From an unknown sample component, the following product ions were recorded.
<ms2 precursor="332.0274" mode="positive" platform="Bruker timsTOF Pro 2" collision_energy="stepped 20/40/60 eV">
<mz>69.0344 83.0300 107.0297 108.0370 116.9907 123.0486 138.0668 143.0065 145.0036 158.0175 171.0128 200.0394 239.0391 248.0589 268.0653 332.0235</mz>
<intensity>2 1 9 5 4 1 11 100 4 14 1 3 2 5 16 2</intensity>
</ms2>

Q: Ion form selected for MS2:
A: [M+H]+
Q: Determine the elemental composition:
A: C12H11ClFN3O3S
Q: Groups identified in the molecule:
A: aniline nitrogen, sulfonamide, benzene ring, aryl fluoride, aryl chloride
Q: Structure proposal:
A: O=S(=O)(Cc1ccc(F)c(Cl)c1)Nc1noc(C2CC2)n1
